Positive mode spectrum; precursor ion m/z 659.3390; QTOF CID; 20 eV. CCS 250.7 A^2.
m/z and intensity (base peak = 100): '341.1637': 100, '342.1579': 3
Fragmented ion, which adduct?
[2M+Na]+
State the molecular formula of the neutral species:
C18H23FN2O2
RDBE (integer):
8
